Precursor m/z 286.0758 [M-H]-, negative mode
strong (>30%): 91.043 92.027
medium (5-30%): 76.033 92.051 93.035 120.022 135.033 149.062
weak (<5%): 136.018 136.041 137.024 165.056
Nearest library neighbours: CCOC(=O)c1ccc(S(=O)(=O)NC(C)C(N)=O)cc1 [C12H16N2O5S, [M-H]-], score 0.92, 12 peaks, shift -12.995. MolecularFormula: C12H17NO5S. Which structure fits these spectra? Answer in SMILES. CCOC(=O)c1ccc(S(=O)(=O)NC(C)CO)cc1. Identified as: ethyl 4-{[(2S)-1-hydroxypropan-2-yl]sulfamoyl}benzoate. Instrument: Bruker timsTOF Pro 2. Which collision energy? 60 eV. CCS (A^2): 167.9.
